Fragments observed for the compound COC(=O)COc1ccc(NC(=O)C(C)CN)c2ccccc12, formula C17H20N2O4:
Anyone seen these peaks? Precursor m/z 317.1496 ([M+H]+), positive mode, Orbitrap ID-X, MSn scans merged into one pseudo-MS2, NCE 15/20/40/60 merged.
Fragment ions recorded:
msms <- data.frame(x = c(232.097, 158.060, 130.065, 172.076, 159.068, 103.054, 144.081, 115.054, 143.073, 317.150, 200.071, 80.013),
  RelativeIntensity = c(1.00, 0.91, 0.84, 0.63, 0.61, 0.33, 0.21, 0.17, 0.16, 0.13, 0.11, 0.10),
  annotation = c("C13H14NO3+", "C10H8NO+", "C9H8N+", "C11H10NO+", "C10H9NO+", NA, "C10H10N+", "C9H7+", "C10H9N+", "C17H21N2O4+", "C12H10NO2+", NA))
